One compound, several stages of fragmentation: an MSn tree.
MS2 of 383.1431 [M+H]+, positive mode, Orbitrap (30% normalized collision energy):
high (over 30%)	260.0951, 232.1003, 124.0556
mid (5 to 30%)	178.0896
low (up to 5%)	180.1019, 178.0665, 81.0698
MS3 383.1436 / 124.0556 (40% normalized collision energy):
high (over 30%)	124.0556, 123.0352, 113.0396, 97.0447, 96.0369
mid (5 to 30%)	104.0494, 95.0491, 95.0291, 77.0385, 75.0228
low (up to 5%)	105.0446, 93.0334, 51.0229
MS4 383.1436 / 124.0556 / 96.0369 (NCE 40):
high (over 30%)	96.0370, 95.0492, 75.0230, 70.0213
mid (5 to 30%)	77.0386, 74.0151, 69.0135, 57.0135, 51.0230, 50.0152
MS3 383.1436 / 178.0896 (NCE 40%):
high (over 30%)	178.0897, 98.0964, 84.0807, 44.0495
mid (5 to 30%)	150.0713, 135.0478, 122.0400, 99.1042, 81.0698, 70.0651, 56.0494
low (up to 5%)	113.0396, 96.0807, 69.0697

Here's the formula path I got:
C18H24FN2O4S+, minus C11H17NO4S gives C7H7FN+, minus CH2N gives C6H5F+
C18H24FN2O4S+, minus C11H8FNO2 gives C7H16NO2S+
- From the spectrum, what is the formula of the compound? C18H23FN2O4S
- SMILES: CS(=O)(=O)CC1CCCN(C(=O)C2CC(=O)N(c3cccc(F)c3)C2)C1
